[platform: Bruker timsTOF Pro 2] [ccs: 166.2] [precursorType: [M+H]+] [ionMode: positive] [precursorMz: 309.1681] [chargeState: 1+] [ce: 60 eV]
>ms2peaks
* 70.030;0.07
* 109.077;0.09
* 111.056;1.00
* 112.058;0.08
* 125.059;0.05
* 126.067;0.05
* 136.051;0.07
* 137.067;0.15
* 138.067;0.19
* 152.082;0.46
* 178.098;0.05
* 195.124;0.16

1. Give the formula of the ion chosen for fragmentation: C13H21N6O3+
2. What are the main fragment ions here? 195.124 C9H15N4O+, 152.082 C7H10N3O+, 138.067 C6H8N3O+, 136.051 C6H6N3O+, 126.067 C5H8N3O+, 111.056 C5H7N2O+, 109.077 C6H9N2+, 70.030 C3H4NO+
3. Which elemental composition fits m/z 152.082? C7H10N3O+
4. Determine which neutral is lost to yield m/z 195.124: C4H6N2O2
5. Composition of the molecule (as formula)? C13H20N6O3
6. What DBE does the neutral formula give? 7
7. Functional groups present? amide, methoxy, aniline nitrogen, urea, piperazine, pyrimidine
8. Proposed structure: COc1cc(N2CCN(C(=O)CCNC(N)=O)CC2)ncn1
